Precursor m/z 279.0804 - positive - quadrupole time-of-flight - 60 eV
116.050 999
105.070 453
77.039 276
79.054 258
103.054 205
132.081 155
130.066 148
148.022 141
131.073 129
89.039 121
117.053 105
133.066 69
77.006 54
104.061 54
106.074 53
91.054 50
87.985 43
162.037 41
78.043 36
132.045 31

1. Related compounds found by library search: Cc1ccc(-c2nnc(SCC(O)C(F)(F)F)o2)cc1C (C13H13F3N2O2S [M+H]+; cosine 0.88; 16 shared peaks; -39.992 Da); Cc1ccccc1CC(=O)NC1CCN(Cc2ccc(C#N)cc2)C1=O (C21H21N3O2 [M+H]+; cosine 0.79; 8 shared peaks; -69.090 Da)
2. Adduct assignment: [M+H]+
3. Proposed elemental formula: C13H14N2O3S
4. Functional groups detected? ester; methoxy; thioether; benzene ring
5. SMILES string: COC(=O)CSc1nnc(-c2ccc(C)c(C)c2)o1
